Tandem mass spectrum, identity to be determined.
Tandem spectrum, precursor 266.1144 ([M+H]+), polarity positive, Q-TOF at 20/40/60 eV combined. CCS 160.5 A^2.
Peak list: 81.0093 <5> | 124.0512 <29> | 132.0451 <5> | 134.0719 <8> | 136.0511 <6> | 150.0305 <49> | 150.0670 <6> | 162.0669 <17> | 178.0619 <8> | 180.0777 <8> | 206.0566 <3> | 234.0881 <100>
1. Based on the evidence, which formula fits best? C12H15N3O4
2. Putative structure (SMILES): C#CCOCCC(=O)Nc1cc(C(=O)OC)nn1C
